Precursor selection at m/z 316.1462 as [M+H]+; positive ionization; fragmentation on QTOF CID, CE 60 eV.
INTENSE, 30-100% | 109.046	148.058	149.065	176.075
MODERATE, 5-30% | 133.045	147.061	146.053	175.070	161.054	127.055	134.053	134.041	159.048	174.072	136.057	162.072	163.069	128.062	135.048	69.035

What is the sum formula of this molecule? C17H18FN3O2
Write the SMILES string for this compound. Cc1ccc(F)cc1C1(c2noc(CNC(=O)C3CC3)n2)CC1
